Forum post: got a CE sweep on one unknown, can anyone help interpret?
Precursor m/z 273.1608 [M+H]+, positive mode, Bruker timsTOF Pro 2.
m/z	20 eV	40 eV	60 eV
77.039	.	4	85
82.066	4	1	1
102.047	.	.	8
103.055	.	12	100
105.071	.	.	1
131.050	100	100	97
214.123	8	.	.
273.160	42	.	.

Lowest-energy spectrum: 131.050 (C9H7O+) on top. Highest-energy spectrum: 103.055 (C8H7+) on top.
{"fragments": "131.050 C9H7O+; 103.055 C8H7+; 77.039 C6H5+", "formula": "C16H20N2O2", "smiles": "c1oc2ccccc2c1CN1CCC(NC(C)=O)CC1"}
